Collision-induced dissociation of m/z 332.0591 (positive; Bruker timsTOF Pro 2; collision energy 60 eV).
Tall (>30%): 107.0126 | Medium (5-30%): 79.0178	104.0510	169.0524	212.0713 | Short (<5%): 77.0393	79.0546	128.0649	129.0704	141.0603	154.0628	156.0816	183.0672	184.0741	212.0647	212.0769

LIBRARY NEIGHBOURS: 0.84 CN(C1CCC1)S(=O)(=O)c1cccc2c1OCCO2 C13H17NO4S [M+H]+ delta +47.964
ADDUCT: [M+H-H2O]+
CANDIDATE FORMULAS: C16H15NO6S (+1.1 ppm), C13H13F2NO8 (+4.2 ppm), C9H20NO9PS (+7.9 ppm), C17H11ClF3N3 (+8.7 ppm); 103 CHNOPSFCl formulas within 10 ppm
FORMULA: C16H15NO6S
DIAGNOSTIC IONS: 77.0393 = phenyl
GROUPS: carboxylic acid; aniline nitrogen; sulfonamide; benzene ring
SMILES: CN(c1ccccc1C(=O)O)S(=O)(=O)c1cccc2c1OCCO2
